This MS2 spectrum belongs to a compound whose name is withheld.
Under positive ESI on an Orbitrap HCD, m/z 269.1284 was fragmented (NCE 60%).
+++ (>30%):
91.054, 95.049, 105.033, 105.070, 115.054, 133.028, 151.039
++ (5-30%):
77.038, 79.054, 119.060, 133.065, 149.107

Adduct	[M+H]+
Neutral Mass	268.1212
Precursor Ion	C16H17N2O2+
Fragments	115.054 C9H7+, 105.070 C8H9+, 105.033 C7H5O+
Diagnostic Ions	105.033 = benzoyl; 77.038 = phenyl
Formula	C16H16N2O2
Rdbe	10
Groups	amide; benzene ring; pyridine
Smiles	CN(C(=O)c1ccccc1OC1CC1)c1ccccn1
